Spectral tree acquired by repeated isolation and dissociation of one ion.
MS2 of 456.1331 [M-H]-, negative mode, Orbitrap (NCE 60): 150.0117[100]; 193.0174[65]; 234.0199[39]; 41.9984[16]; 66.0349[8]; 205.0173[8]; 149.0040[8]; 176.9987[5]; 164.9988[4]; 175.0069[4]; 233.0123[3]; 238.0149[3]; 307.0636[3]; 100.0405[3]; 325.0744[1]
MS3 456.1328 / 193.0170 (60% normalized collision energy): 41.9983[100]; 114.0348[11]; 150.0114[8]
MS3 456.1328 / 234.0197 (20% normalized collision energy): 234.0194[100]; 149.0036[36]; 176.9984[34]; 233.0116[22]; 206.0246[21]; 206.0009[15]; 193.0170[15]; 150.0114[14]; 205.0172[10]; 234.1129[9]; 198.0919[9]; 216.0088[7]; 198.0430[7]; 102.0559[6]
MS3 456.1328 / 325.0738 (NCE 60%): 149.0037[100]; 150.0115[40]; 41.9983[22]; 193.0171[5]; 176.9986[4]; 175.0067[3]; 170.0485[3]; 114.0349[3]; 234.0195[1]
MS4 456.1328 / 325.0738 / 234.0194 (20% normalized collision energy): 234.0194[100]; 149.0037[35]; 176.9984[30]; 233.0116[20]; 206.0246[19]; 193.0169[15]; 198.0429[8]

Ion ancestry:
C23H23ClN3O5-, minus C14H17NO4 gives C9H6ClN2O-
C23H23ClN3O5-, minus C5H9NO3 gives C18H14ClN2O2-, minus C7H7 gives C11H7ClN2O2-
{"formula": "C23H24ClN3O5", "class": "Organoheterocyclic compounds > Indoles and derivatives > Indolecarboxylic acids and derivatives", "name": "Ingliforib", "smiles": "O=C(NC(Cc1ccccc1)C(O)C(=O)N1CC(O)C(O)C1)c1cc2cc(Cl)ccc2[nH]1"}
